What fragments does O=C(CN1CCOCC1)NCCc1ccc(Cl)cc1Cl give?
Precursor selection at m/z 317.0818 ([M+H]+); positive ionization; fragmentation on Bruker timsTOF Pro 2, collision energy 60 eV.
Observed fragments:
MZ 100.0759 INT 100 (C5H10NO+); MZ 72.0812 INT 6 (C4H10N+); MZ 70.0656 INT 13 (C4H8N+)
